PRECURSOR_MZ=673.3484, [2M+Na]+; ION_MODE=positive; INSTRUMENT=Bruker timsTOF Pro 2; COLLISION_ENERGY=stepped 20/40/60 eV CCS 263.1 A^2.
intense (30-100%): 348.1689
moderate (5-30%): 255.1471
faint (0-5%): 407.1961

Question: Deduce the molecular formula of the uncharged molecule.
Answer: C19H23N3O2
Question: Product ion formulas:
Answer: 348.1689 C19H23N3NaO2+; 255.1471 C14H20N2NaO+
Question: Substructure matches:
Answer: amide, benzene ring, piperidine
Question: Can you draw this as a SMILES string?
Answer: O=C(NCC(=O)N1CCC(Cc2ccccc2)CC1)c1ccc[nH]1
